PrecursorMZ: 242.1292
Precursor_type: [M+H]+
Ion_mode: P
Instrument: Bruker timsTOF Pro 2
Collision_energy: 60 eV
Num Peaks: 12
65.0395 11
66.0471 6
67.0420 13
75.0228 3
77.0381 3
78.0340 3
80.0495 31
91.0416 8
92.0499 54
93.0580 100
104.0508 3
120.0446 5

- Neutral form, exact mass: 241.1215
- What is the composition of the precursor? C14H16N3O+
- Product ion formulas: 120.0446 C7H6NO+, 93.0580 C6H7N+, 92.0499 C6H6N+, 91.0416 C6H5N+, 80.0495 C5H6N+
- Do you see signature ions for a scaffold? 77.0381 = phenyl
- Which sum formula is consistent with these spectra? C14H15N3O
- How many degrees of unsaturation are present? 9
- Functional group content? amide, aniline nitrogen, benzene ring, pyridine
- Suggested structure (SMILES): CNC(=O)c1ccc(NCc2ccncc2)cc1
